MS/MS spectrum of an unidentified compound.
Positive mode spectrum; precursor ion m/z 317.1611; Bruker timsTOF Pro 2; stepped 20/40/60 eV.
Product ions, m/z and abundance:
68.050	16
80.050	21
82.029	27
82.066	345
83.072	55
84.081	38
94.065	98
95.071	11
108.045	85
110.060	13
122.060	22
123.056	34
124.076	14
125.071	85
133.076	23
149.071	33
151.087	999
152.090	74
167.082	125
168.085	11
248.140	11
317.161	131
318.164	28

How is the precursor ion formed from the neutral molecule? [M+H]+. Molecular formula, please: C16H20N4O3. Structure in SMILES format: CC(=O)NCc1cc(OC2CCN(Cc3ccon3)C2)ccn1.
